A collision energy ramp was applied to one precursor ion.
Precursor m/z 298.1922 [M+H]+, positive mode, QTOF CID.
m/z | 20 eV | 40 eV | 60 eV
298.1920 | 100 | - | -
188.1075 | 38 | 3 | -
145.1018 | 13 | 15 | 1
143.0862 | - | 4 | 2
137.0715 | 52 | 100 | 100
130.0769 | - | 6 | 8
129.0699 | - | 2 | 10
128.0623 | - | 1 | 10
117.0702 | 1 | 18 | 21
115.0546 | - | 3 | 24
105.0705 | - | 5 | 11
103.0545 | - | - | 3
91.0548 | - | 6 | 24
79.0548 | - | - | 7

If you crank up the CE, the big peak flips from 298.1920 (C18H24N3O+) to 137.0715 (C7H9N2O+).
fragments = 188.1075 C12H14NO+; 145.1018 C11H13+; 137.0715 C7H9N2O+; 129.0699 C10H9+; 117.0702 C9H9+; 115.0546 C9H7+; 105.0705 C8H9+; 91.0548 C7H7+
formula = C18H23N3O
smiles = CCC1c2ccccc2CCN1C(=O)c1c(C)nn(C)c1C
